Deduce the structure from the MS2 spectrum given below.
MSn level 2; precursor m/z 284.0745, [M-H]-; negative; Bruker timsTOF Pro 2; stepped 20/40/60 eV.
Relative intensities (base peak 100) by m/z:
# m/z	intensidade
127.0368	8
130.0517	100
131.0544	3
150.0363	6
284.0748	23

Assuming [M-H]-, what neutral mass results? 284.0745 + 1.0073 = 285.0818 Da.
Mass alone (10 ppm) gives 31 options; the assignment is C13H13F2NO4, error +1.8 ppm, RDBE 7.
Candidate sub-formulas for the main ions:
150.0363 C8H5FNO-, loss of C5H7FO3
130.0517 C5H8NO3-, loss of C8H4F2O
127.0368 C7H5F2-, loss of C6H7NO4
For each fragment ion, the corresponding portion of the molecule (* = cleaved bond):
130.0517 *NC1CCOC1C(=O)O
127.0368 *Cc1c(F)cccc1F
Solution: rac-(2R,3S)-3-[2-(2,6-difluorophenyl)acetamido]oxolane-2-carboxylic acid (C13H13F2NO4), SMILES O=C(Cc1c(F)cccc1F)NC1CCOC1C(=O)O.
